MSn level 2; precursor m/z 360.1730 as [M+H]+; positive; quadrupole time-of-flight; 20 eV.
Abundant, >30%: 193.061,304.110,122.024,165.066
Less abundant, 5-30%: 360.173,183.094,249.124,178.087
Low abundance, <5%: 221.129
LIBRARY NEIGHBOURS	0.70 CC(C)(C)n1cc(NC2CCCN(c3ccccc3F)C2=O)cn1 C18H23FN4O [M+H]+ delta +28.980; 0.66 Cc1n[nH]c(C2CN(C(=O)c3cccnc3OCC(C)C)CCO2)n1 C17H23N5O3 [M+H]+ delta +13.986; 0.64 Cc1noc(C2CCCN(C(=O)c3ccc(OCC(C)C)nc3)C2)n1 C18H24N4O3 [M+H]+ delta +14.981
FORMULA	C19H22FN3O3
SMILES	CC(C)COc1ccc(C(=O)N(C)CC(=O)Nc2ccc(F)cc2)cn1
NAME	N-(4-fluorophenyl)-2-{N-methyl-1-[6-(2-methylpropoxy)pyridin-3-yl]formamido}acetamide
